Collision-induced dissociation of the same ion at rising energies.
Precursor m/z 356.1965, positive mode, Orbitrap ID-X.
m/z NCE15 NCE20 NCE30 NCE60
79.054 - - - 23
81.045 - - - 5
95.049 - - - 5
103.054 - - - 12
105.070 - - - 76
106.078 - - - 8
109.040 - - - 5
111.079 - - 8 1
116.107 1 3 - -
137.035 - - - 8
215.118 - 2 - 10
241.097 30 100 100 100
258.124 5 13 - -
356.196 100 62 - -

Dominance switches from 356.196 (C20H26N3O3+) to 241.097 (C14H13N2O2+) across the collision energy range.
Precursor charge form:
[M+H]+
Molecular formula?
C20H25N3O3
Structural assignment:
Cc1cccc(Oc2ccc(NC(=O)NC3(C)CCOCC3)cn2)c1C
